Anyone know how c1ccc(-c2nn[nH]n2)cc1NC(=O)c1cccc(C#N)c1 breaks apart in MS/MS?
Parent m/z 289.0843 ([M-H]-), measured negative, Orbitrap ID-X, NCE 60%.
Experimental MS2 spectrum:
**TALL (> 30 %)** 41.998 [CNO-]	102.035 [C7H4N-]	231.056
**MEDIUM (5–30 %)** 90.034 [C6H4N-]	103.042 [C7H5N-]	143.025 [C8H3N2O-]	145.040 [C8H5N2O-]	158.036	183.056	190.066	204.069 [C14H8N2-]	205.053	206.048	230.049	232.065
**SHORT (≤ 5 %)** 76.019	115.030 [C7H3N2-]	188.050	205.077 [C14H9N2-]	207.056
